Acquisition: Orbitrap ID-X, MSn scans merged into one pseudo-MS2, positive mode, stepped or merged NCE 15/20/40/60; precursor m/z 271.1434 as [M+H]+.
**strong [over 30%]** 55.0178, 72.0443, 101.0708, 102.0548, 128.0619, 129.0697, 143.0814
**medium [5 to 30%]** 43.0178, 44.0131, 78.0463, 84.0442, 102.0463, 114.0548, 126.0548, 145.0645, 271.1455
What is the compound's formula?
C16H18N2O2
How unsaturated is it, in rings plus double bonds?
9
Functional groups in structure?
amide, benzene ring, pyrrolidine
Structure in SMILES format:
CC(=O)N1CC(C(=O)N2C3CCC2c2ccccc23)C1
